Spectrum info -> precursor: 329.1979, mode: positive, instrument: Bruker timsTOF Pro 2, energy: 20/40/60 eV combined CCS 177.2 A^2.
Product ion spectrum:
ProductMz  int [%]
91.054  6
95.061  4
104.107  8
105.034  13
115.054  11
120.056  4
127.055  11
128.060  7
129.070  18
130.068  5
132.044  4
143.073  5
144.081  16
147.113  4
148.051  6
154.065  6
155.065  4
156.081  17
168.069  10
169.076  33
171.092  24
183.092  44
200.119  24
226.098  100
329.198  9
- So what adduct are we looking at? [M+H]+
- What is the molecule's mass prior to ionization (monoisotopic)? 328.1899
- Which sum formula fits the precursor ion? C18H25N4O2+
- Which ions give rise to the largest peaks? 226.098 C13H12N3O+; 183.092 C12H11N2+; 169.076 C11H9N2+
- Assignment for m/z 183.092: C12H11N2+
- From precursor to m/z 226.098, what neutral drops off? C5H13NO
- Which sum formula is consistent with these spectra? C18H24N4O2
- Sum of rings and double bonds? 9
- Predicted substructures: methoxy, urea, benzene ring, imidazole
- Annotation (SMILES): CCC(COC)NC(=O)N1CCc2[nH]cnc2C1c1ccccc1
- Substance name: N-(1-methoxybutan-2-yl)-4-phenyl-1H,4H,5H,6H,7H-imidazo[4,5-c]pyridine-5-carboxamide
